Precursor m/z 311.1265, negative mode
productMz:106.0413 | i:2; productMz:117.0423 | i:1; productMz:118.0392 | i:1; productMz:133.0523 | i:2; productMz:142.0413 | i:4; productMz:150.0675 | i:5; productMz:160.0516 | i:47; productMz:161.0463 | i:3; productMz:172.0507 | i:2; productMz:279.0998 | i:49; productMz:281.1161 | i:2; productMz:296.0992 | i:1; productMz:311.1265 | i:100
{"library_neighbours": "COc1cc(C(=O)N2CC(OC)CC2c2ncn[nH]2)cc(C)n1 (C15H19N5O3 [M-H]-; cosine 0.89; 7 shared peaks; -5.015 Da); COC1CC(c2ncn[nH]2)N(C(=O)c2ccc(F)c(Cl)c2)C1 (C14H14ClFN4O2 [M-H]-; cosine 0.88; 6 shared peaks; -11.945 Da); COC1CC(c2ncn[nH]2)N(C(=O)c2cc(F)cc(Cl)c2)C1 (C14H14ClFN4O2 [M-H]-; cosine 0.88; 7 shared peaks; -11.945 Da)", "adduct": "[M-H]-", "formula": "C15H16N6O2", "smiles": "COC1CC(c2ncn[nH]2)N(C(=O)c2cccc3[nH]ncc23)C1", "instrument": "Bruker timsTOF Pro 2", "collision_energy": "20 eV", "ccs": "186.6"}
